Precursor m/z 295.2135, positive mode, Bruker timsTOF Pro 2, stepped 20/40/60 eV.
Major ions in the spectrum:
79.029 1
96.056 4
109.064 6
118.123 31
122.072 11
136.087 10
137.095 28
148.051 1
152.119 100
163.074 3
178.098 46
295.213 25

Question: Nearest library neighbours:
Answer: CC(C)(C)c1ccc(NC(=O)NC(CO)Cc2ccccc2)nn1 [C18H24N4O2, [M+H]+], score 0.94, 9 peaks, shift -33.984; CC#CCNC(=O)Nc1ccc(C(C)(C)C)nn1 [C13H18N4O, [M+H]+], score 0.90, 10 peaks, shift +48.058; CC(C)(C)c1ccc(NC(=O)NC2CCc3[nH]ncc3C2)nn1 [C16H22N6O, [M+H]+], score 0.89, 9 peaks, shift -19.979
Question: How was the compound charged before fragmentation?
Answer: [M+H]+
Question: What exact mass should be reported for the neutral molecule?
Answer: 294.2056
Question: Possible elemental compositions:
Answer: C15H26N4O2 (+2.2 ppm), C13H31N2O3P (-3.4 ppm), C8H23FN10O (+7.4 ppm); 9 CHNOPSFCl formulas within 10 ppm
Question: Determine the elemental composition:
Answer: C15H26N4O2
Question: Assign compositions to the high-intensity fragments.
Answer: 178.098 C9H12N3O+, 152.119 C8H14N3+, 136.087 C7H10N3+, 118.123 C6H16NO+, 109.064 C7H9O+
Question: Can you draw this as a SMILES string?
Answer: CC(C)(C)c1ccc(NC(=O)NC(CO)C(C)(C)C)nn1
